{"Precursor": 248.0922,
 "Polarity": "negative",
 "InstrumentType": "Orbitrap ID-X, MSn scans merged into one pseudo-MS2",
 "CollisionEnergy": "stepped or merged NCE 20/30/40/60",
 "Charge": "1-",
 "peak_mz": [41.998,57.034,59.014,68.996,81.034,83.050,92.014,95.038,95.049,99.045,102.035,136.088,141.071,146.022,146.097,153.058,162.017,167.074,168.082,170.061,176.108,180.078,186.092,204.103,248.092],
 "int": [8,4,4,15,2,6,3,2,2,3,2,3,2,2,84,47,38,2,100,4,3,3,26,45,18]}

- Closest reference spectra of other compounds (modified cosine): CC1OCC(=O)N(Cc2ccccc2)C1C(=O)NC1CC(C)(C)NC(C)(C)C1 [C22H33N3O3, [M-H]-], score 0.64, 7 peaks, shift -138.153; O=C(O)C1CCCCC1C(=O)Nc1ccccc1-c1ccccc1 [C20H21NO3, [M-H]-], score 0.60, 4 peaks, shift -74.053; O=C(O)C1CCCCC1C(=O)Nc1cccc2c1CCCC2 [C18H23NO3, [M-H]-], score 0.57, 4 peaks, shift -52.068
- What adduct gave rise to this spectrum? [M-H]-
- Formula: C13H15NO4
- Which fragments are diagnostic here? 59.014 = acetate or sugar cross-ring ion; 41.998 = cyanate
- Structure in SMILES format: c1cccc(CN2C(=O)COC(C)C2C(=O)O)c1
